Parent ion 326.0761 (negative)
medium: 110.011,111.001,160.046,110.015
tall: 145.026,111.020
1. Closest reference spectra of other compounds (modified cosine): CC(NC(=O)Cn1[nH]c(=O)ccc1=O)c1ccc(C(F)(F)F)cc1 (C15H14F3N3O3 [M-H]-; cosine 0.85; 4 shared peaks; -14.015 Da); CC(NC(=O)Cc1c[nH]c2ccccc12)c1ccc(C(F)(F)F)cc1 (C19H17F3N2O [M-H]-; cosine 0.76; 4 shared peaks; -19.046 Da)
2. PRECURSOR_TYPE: [M-H]-
3. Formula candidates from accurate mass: C14H12F3N3O3 (+0.9 ppm), C22H14ClN (+5.8 ppm), C9H15F2N5O4S (+6.4 ppm), C12H9F4N7 (-6.7 ppm), C10H8F3N9O (+9.1 ppm); 71 CHNOPSFCl formulas within 10 ppm
4. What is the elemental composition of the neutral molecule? C14H12F3N3O3
5. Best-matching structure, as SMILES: O=C(Cn1[nH]c(=O)ccc1=O)NCc1cccc(C(F)(F)F)c1
6. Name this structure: 2-(3,6-dioxo-1,2,3,6-tetrahydropyridazin-1-yl)-N-{[3-(trifluoromethyl)phenyl]methyl}acetamide
7. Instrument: Bruker timsTOF Pro 2
8. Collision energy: 40 eV
9. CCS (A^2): 176.7
